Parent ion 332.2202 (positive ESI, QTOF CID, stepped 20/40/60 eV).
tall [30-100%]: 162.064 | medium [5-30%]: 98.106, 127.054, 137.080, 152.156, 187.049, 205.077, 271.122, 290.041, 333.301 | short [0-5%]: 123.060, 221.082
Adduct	[M+H]+
Formula	C16H25N7O
Rdbe	8
Name	N-{[(2S,3S)-4-ethyl-3-(1-methyl-1H-pyrazol-5-yl)morpholin-2-yl]methyl}-5,6-dimethyl-1,2,4-triazin-3-amine
Smiles	C1(CNc2nnc(C)c(C)n2)OCCN(CC)C1c1ccnn1C
